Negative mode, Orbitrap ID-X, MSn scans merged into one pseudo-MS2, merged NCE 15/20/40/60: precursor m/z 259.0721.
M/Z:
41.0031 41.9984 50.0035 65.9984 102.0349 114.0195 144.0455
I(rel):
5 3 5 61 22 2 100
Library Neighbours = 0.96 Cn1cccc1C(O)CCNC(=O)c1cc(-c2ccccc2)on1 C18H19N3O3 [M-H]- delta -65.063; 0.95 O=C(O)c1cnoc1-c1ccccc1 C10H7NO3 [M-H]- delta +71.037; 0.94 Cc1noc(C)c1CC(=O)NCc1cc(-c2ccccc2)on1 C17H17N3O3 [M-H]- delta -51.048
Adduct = [M-H]-
Candidate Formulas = C13H12N2O4 (-1.3 ppm), C14H13FN2S (+4.0 ppm), C6H18ClN4O3P (-4.3 ppm); 11 CHNOPSFCl formulas within 5 ppm
Formula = C13H12N2O4
Diagnostic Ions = 41.9984 = cyanate
Groups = carboxylic acid, amide, benzene ring
Smiles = O=C(NC(C)C(=O)O)c1cc(-c2ccccc2)on1
